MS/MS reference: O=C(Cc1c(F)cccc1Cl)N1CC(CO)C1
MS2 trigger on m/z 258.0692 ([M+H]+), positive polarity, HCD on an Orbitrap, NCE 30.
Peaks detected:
58.0648 Th, 4 "C3H8N+"
70.0647 Th, 14 "C4H8N+"
71.0488 Th, 8 "C4H7O+"
88.0753 Th, 100 "C4H10NO+"
143.0055 Th, 81 "C7H5ClF+"
188.0271 Th, 2 "C8H8ClFNO+"
200.0271 Th, 5 "C9H8ClFNO+"
258.0692 Th, 51 "C12H14ClFNO2+"
